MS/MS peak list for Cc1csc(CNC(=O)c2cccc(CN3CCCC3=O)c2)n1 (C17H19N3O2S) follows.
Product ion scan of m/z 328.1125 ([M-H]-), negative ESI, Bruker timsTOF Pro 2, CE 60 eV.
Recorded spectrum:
strong (>30%): 98.0074 [C4H4NS-]
medium (5-30%): 70.9962 84.0457 [C4H6NO-] 180.0676
weak (<5%): 81.9765 [C3NS-]
Collision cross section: 187.9
